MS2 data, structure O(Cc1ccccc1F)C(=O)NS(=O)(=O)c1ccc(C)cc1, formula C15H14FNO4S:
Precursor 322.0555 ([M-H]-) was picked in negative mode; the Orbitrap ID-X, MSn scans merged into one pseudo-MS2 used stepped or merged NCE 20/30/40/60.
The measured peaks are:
INTENSE [above 30% of base peak]	41.9983 [CNO-]	95.0297 [C6H4F-]	196.0070 [C8H6NO3S-]	322.0543 [C15H13FNO4S-]
MODERATE [5-30%]	75.0238 [C6H3-]
FAINT [below 5%]	63.9624 [O2S-]	125.0400	132.0451 [C8H6NO-]
